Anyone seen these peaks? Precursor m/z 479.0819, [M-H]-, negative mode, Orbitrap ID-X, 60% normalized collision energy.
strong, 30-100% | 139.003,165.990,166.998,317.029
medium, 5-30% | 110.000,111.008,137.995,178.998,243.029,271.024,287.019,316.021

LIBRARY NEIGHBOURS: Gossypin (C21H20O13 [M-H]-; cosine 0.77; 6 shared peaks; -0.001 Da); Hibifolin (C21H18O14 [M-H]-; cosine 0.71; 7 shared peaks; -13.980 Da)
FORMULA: C21H20O13
FRAGMENTS: 317.029 C15H9O8-, 316.021 C15H8O8-, 271.024 C14H7O6-, 178.998 C8H3O5-, 110.000 C5H2O3-
CLASS: Flavonoids / Flavonoid glycosides
NAME: Quercetagitrin
SMILES: O=c1c(O)c(-c2ccc(O)c(O)c2)oc2cc(OC3OC(CO)C(O)C(O)C3O)c(O)c(O)c12
MAIN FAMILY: Asteraceae
